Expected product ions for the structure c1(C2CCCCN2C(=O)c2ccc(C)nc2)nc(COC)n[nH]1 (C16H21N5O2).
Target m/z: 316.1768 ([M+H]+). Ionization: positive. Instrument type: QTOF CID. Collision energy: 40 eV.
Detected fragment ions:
84.082[4]
92.051[46]
120.045[100]
122.061[3]
135.092[3]
148.088[6]
164.106[2]
215.119[5]
230.130[4]
